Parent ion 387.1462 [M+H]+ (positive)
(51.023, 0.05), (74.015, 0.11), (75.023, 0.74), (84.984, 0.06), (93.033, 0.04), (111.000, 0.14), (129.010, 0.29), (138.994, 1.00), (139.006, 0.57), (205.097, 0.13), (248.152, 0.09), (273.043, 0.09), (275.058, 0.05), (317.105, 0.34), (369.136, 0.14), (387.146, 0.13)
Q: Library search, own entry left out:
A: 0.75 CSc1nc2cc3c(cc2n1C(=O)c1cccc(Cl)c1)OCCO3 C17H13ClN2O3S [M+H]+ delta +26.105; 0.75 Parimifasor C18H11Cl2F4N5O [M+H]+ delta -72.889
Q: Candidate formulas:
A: C16H24Cl2N6O (+0.2 ppm), C15H24F2O9 (+0.2 ppm), C13H27ClN4O5S (-0.4 ppm), C21H23ClN2O3 (-2.1 ppm), C17H19ClN8O (+4.9 ppm); 62 CHNOPSFCl formulas within 5 ppm
Q: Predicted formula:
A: C21H23ClN2O3
Q: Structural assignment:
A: CCCN1C(=O)C(C)(C)COc2ccc(NC(=O)c3ccc(Cl)cc3)cc21
Q: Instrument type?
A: Orbitrap ID-X, MSn scans merged into one pseudo-MS2
Q: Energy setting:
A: NCE 20/30/40/60 merged
